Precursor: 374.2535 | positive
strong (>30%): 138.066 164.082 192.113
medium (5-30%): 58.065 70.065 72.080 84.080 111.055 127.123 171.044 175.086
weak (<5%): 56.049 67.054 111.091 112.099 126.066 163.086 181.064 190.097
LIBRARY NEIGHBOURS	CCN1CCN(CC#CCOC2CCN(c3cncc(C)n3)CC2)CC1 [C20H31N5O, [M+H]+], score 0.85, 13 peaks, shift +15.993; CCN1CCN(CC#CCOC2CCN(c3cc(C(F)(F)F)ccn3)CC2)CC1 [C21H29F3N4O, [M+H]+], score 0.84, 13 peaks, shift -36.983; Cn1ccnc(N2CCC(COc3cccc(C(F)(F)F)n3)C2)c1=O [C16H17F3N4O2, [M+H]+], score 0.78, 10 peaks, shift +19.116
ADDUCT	[M+H]+
FORMULA	C20H31N5O2
FRAGMENTS	192.113 C10H14N3O+, 164.082 C8H10N3O+, 138.066 C6H8N3O+, 127.123 C7H15N2+, 111.055 C5H7N2O+, 84.080 C5H10N+, 72.080 C4H10N+, 70.065 C4H8N+
DIAGNOSTIC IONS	84.080 = tetrahydropyridinium (piperidine type)
SMILES	CCN1CCN(CC#CCOC2CCN(c3nccn(C)c3=O)CC2)CC1
INSTRUMENT	Orbitrap ID-X
COLLISION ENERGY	NCE 60
